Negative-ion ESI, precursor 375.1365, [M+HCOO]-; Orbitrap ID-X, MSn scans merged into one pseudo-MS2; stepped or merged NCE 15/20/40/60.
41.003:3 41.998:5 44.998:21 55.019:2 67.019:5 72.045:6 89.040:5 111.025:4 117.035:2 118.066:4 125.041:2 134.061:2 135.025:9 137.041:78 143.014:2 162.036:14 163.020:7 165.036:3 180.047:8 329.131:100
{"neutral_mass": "330.1380", "candidate_formulas": "C18H19FN2O3 (+1.0 ppm), C15H24Cl2N4 (+1.5 ppm), C15H20F2N2O4 (-2.5 ppm), C13H23ClN6S (-3.2 ppm), C8H20F2N8O2S (-4.6 ppm); 30 CHNOPSFCl formulas within 5 ppm", "formula": "C18H19FN2O3", "precursor_ion": "C19H20FN2O5-", "fragments": "329.131 C18H18FN2O3-, 180.047 C9H7FNO2-, 162.036 C9H5FNO-, 137.041 C8H6FO-, 135.025 C8H4FO-", "diagnostic_ions": "41.998 = cyanate", "smiles": "c12cc(F)ccc1OC(C(=O)NCC(CO)Cc1cccnc1)C2"}
